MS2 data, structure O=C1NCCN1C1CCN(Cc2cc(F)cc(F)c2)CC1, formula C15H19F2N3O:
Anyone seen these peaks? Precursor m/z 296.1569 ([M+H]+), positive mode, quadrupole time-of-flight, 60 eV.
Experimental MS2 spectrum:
**over 30%** 127.036 [C7H5F2+]
**5 to 30%** 101.020 107.030 [C7H4F+]
